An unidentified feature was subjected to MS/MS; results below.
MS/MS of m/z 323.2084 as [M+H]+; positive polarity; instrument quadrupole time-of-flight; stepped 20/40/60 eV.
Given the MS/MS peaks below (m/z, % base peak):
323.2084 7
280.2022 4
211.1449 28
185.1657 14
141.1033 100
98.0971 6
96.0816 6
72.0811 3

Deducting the [M+H]+ adduct from the precursor gives 323.2084 - 1.0073 = 322.2011 Da.
17 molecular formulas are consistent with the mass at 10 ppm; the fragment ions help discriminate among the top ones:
C9H26N10OS -0.2 ppm, 100%
C16H26N4O3 +2.0 ppm, 100%
C11H27ClN8O +4.6 ppm, 100%
C10H27N8O2P +5.2 ppm, 100%
Tied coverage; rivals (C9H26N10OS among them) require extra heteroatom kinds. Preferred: C16H26N4O3, +2.0 ppm, RDBE 6.
MS2 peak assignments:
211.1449 C11H19N2O2+, loss of C5H8N2O
185.1657 C10H21N2O+, loss of C6H6N2O2
141.1033 C7H13N2O+, loss of C9H14N2O2
98.0971 C6H12N+, loss of C10H15N3O3
96.0816 C6H10N+, loss of C10H17N3O3
Which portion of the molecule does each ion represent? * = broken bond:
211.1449 *C(=O)N1CCCC(CNC(=O)C(C)C)C1
185.1657 *N1CCCC(CNC(=O)C(C)C)C1
98.0971 *CC1CCCN(*)C1
96.0816 *CC1CCCN(*)C1
Note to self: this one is Cc1noc(C)c1NC(=O)N1CCCC(CNC(=O)C(C)C)C1, C16H26N4O3.
